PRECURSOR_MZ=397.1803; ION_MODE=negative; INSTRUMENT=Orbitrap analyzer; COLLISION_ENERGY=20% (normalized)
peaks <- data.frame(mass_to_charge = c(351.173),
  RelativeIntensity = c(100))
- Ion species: [M+HCOO]-
- Formula: C18H28N2O3S
- Give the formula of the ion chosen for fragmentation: C19H29N2O5S-
- SMILES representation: CC1CCN(CCC2CCCN2S(=O)(=O)c2cccc(O)c2)CC1
